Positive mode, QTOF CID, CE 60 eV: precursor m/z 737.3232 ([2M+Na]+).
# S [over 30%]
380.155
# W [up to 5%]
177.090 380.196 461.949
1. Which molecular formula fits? C17H22F3N3O2
